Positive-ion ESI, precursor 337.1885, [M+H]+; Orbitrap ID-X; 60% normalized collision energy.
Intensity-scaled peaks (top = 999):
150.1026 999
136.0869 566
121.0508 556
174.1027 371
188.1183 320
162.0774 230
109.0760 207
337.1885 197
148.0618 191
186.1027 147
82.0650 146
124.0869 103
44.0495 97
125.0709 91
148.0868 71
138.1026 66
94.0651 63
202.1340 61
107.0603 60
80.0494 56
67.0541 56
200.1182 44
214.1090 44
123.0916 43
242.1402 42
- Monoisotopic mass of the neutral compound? 336.1811
- Which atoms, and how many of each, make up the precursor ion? C17H21N8+
- Assign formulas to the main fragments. 150.1026 C8H12N3+; 136.0869 C7H10N3+; 121.0508 C5H5N4+
- Any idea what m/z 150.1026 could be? C8H12N3+
- Which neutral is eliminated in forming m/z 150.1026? C9H9N5
- Give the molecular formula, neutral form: C17H20N8
- How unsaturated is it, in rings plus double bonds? 12
- Which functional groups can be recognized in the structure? aniline nitrogen, pyrrolidine, pyrimidine
- Translate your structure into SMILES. Cc1cc(C)nc(N2CC3CN(c4ccc5nncn5n4)CC3C2)n1
- Chemical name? 4,6-dimethyl-2-(5-{[1,2,4]triazolo[4,3-b]pyridazin-6-yl}-octahydropyrrolo[3,4-c]pyrrol-2-yl)pyrimidine
